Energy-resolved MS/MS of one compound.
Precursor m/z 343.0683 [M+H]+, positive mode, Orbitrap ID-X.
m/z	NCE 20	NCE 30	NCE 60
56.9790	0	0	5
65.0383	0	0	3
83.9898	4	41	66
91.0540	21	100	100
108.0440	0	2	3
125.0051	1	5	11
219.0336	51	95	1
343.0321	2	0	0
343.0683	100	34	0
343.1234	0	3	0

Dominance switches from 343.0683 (C16H15N4OS2+) to 91.0540 (C7H7+) across the collision energy range.
Q: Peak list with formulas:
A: 219.0336 C9H7N4OS+, 91.0540 C7H7+
Q: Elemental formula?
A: C16H14N4OS2
Q: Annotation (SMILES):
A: Cc1occc1-c1nn2c(CSCc3ccccc3)nnc2s1
